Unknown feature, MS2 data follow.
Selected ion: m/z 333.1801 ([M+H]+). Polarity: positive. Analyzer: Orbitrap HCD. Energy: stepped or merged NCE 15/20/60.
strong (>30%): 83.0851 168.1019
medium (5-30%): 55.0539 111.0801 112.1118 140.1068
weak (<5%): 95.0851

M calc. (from [M+H]+): 333.1801 - 1.0073 = 332.1728 Da
5 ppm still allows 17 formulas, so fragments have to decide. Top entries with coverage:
C13H25ClN6O2 +0.2 ppm, 100%
C12H25N6O3P +0.7 ppm, 100%
C11H21FN8O3 +2.3 ppm, 100%
C18H24N2O4 -2.4 ppm, 100%
C11H24N8O2S -4.4 ppm, 100%
Result: C18H24N2O4 (-2.4 ppm, RDBE 8). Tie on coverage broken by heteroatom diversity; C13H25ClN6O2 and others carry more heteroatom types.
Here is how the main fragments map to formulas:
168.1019 C9H14NO2+, loss of C9H11NO2
140.1068 C8H14NO+, loss of C10H11NO3
112.1118 C7H14N+, loss of C11H11NO4
111.0801 C7H11O+, loss of C11H14N2O3
83.0851 C6H11+, loss of C12H14N2O4
55.0539 C4H7+, loss of C14H18N2O4
Matched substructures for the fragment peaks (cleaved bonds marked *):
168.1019 *C(=O)CNC(=O)C1CCCCC1
140.1068 *CNC(=O)C1CCCCC1
111.0801 *C(=O)C1CCCCC1
83.0851 *C1CCCCC1
Note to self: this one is CCOC(=O)c1cccc(NC(=O)CNC(=O)C2CCCCC2)c1, C18H24N2O4.
